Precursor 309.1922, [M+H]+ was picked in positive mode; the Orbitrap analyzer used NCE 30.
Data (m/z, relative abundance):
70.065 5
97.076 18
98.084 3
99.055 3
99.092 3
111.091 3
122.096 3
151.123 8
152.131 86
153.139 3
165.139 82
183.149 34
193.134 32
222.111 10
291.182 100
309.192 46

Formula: C15H24N4O3
Groups: amide; alcohol; tertiary amine; piperazine
Smiles: Cc1cc(NC(=O)CN2CCN(CC(O)C3CC3)CC2)no1
